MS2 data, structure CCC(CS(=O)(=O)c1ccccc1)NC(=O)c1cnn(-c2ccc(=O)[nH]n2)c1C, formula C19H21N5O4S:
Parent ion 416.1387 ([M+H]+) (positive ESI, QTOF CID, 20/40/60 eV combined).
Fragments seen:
146.0486 6
148.0517 9
203.0575 100 C9H7N4O2+
416.1402 7 C19H22N5O4S+
Ion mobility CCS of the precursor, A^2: 203.2
